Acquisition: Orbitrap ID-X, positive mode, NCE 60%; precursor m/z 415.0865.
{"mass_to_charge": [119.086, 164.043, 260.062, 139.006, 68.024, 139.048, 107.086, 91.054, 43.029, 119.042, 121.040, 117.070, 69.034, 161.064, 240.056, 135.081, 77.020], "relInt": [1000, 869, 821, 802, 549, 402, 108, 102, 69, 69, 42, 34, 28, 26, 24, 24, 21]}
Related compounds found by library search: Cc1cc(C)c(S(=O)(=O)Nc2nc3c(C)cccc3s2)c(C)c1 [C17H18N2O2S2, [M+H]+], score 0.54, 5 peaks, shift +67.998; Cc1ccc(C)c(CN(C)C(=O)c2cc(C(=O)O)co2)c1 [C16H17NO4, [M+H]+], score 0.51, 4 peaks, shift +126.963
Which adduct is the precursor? [M+H]+
Which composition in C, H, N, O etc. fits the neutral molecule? C14H13ClF6N6
Which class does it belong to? Triazines / Aminotriazines
Q: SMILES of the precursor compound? FC(F)(F)C(C)Nc1nc(NC(C)C(F)(F)F)nc(-c2cccc(Cl)n2)n1
Identified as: Vorasidenib
